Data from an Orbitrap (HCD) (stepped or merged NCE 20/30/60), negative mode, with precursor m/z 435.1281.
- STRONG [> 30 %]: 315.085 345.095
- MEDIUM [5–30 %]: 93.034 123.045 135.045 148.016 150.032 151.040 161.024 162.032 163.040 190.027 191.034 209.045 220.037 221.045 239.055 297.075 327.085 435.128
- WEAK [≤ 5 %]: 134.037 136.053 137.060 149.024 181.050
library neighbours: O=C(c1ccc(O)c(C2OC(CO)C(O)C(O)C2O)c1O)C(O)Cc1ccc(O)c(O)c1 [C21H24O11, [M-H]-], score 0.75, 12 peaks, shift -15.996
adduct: [M-H]-
candidate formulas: C11H30ClN8O2PS2 (-1.3 ppm), C25H24O5S (+2.1 ppm), C21H24O10 (-3.6 ppm), C21H15F3N8 (-4.1 ppm), C22H22F2O7 (+4.6 ppm); 128 CHNOPSFCl formulas within 5 ppm
formula: C21H24O10
fragments: 345.095 C18H17O7-; 315.085 C17H15O6-; 162.032 C9H6O3-
class: Linear 1,3-diarylpropanoids / Chalcones and dihydrochalcones
np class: Shikimates and Phenylpropanoids; Flavonoids
smiles: O=C(c1ccc(O)c(C2OC(CO)C(O)C(O)C2O)c1O)C(O)Cc1ccc(O)cc1
name: Coatlin A
reported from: Pterocarpus marsupium, Crotalaria trichotoma
